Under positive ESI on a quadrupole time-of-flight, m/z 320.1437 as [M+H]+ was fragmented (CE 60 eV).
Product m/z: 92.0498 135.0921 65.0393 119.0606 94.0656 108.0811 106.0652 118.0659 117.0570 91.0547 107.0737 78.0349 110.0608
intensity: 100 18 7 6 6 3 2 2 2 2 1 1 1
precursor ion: C16H22N3O2S+
formula: C16H21N3O2S
rdbe: 8
smiles: CCS(=O)(=O)c1ccccc1NCc1cccnc1N(C)C
name: 3-({[2-(ethanesulfonyl)phenyl]amino}methyl)-N,N-dimethylpyridin-2-amine
